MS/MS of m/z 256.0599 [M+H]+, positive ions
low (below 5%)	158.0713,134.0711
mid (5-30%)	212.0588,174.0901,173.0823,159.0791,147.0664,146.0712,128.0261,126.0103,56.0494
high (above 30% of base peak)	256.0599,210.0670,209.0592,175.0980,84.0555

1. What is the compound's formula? C9H10ClN5O2
2. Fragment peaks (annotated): 210.0670 C9H11ClN4+; 209.0592 C9H10ClN4+; 175.0980 C9H11N4+; 128.0261 C6H7ClN+; 84.0555 C3H6N3+
3. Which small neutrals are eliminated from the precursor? NO2 (a nitro radical) to 210.0670
4. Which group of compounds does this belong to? Organic nitrogen compounds > Organonitrogen compounds > Guanidines
5. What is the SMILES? O=[N+]([O-])NC1=NCCN1Cc1ccc(Cl)nc1
6. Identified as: Imidacloprid
7. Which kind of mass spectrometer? Orbitrap ID-X
8. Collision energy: stepped or merged NCE 15/20/60
